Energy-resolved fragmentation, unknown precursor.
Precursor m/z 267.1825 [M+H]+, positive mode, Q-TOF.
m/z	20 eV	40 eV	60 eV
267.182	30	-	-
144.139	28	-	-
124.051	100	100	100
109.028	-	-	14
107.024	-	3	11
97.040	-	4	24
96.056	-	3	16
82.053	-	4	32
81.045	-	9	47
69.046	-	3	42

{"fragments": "144.139 C8H18NO+; 124.051 C5H6N3O+; 109.028 C6H5O2+; 107.024 C5H3N2O+; 97.040 C4H5N2O+; 96.056 C4H6N3+; 82.053 C4H6N2+; 81.045 C4H5N2+", "formula": "C13H22N4O2", "smiles": "n1cc(NC(=O)N2CCOCC2CC(C)C)cn1C"}
